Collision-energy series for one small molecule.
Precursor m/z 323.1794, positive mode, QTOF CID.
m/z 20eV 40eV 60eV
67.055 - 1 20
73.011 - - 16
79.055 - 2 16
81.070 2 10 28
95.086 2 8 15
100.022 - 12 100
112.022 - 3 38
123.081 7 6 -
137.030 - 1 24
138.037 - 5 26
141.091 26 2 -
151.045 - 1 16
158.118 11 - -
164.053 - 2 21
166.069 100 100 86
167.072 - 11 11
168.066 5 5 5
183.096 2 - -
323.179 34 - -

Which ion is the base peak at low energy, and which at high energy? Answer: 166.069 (C9H12NS+) and 100.022 (C4H6NS+), respectively.
Q: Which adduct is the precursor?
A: [M+H]+
Q: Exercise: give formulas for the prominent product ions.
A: 166.069 C9H12NS+, 164.053 C9H10NS+, 158.118 C8H16NO2+, 151.045 C8H9NS+, 141.091 C8H13O2+, 138.037 C7H8NS+, 137.030 C7H7NS+, 112.022 C5H6NS+
Q: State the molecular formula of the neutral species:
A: C17H26N2O2S
Q: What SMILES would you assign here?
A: Cc1csc(C2(NC(=O)CCC3CCC(C)O3)CCCC2)n1
Q: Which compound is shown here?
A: N-[1-(4-methyl-1,3-thiazol-2-yl)cyclopentyl]-3-(5-methyloxolan-2-yl)propanamide
